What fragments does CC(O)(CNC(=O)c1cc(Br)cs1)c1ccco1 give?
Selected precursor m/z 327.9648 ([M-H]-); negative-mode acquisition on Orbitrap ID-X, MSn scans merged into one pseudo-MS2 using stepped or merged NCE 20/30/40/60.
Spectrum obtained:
strong (>30%): 41.998 [CNO-] 78.919 [Br-] 160.906 [C4H2BrS-] 166.050 [C8H8NO3-]
medium (5-30%): 98.024 [C4H4NO2-] 327.964 [C12H11BrNO3S-]
weak (<5%): 67.019 [C4H3O-] 70.030 [C3H4NO-] 259.938 [C8H7BrNO2S-]
